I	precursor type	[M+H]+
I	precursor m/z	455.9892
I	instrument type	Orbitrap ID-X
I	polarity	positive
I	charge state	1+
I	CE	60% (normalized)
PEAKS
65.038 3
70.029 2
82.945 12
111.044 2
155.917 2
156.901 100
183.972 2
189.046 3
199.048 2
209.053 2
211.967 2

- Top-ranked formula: C16H11Cl3F3N3O3
- Which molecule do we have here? Pyr3
- Resolved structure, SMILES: FC(F)(F)c1c(C(=O)OCC)cnn1-c1ccc(NC(=O)C(Cl)=C(Cl)Cl)cc1
